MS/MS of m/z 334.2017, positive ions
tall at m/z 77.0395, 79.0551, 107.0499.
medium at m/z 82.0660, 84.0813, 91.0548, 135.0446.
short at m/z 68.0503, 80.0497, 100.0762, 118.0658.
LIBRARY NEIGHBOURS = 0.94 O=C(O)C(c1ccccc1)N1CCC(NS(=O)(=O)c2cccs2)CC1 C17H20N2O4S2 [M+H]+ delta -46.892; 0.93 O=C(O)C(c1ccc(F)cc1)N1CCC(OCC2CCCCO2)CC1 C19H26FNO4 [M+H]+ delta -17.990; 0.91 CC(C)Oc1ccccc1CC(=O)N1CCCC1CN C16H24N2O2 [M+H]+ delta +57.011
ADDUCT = [M+H]+
NEUTRAL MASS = 333.1940
CANDIDATE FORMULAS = C19H27NO4 (+1.2 ppm), C17H32FNS2 (-4.8 ppm), C12H24FN7O3 (+5.9 ppm), C17H24FN5O (-6.2 ppm); 21 CHNOPSFCl formulas within 10 ppm
FORMULA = C19H27NO4
FRAGMENTS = 135.0446 C8H7O2+, 107.0499 C7H7O+, 82.0660 C5H8N+, 79.0551 C6H7+, 77.0395 C6H5+
GROUPS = carboxylic acid, tertiary amine, benzene ring, piperidine
NAME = 2-{4-[(oxan-2-yl)methoxy]piperidin-1-yl}-2-phenylacetic acid
SMILES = O=C(O)C(c1ccccc1)N1CCC(OCC2CCCCO2)CC1
INSTRUMENT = Bruker timsTOF Pro 2
COLLISION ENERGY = 60 eV
CCS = 182.3
